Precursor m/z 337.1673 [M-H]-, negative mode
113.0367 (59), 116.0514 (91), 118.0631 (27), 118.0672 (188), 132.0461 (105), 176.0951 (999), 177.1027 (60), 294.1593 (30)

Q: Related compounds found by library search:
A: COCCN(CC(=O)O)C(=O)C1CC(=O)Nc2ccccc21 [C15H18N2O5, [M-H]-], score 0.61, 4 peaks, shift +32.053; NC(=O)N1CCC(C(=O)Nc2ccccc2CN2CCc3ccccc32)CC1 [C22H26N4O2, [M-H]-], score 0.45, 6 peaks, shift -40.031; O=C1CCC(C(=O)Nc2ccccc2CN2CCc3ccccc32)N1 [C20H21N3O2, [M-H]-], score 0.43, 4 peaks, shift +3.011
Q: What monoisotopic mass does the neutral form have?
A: 338.1743
Q: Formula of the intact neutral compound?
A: C19H22N4O2
Q: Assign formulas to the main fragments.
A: 177.1027 C10H13N2O-; 176.0951 C10H12N2O-; 132.0461 C8H6NO-; 118.0672 C8H8N-; 116.0514 C8H6N-; 113.0367 C4H5N2O2-
Q: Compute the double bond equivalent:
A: 11
Q: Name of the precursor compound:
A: 2-(carbamoylamino)-N-{4-[(2,3-dihydro-1H-indol-1-yl)methyl]phenyl}propanamide
Q: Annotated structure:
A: CC(NC(N)=O)C(=O)Nc1ccc(CN2CCc3ccccc32)cc1
Q: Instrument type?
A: Bruker timsTOF Pro 2
Q: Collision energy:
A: 40 eV
Q: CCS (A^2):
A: 194.4
